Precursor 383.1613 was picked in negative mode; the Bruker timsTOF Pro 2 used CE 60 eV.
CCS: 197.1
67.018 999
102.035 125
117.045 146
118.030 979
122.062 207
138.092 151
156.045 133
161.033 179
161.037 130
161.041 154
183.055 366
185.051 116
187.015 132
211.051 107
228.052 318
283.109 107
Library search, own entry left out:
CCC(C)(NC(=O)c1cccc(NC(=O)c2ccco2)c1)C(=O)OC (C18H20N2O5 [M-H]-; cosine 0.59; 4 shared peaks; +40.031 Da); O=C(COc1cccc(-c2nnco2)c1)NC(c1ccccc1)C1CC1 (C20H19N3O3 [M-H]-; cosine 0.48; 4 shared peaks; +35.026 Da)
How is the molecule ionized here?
[M-H]-
Top-ranked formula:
C21H24N2O5
What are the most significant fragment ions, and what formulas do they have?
138.092 C8H12NO-; 122.062 C7H8NO-; 118.030 C7H4NO-; 117.045 C7H5N2-; 67.018 C4H3O-
Structure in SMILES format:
c1c(NC(=O)c2ccco2)cccc1C(=O)N1CCC(C(=O)OC)C1C(C)C
